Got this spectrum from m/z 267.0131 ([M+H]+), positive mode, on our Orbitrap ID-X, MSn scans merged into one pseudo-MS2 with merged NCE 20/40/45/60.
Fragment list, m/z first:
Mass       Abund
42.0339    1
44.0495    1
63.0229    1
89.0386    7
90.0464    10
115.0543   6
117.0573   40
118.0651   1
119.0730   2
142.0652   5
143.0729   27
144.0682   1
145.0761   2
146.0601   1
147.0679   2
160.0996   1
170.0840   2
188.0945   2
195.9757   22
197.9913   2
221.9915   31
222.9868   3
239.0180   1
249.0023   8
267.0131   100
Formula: C11H11BrN2O
Fragments: 221.9915 C10H9BrN+; 143.0729 C10H9N+; 117.0573 C8H7N+
Smiles: CC1=NC(C)C(=O)Nc2cc(Br)ccc21
